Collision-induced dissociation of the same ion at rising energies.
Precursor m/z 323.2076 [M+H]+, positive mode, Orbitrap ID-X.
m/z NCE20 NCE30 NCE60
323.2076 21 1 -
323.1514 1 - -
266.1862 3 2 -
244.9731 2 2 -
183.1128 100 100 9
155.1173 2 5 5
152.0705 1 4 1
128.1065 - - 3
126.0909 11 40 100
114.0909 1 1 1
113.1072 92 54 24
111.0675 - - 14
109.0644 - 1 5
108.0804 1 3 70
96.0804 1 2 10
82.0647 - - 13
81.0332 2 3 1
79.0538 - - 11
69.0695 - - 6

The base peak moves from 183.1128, C9H15N2O2+, at the lowest energy to 126.0909, C7H12NO+, at the highest.
Annotate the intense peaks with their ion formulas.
183.1128 C9H15N2O2+; 126.0909 C7H12NO+; 113.1072 C6H13N2+; 108.0804 C7H10N+; 82.0647 C5H8N+; 79.0538 C6H7+
Empirical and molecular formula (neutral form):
C16H26N4O3
Propose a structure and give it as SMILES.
CC(C)CCc1noc(CNC2C(=O)NCC23CCOCC3)n1
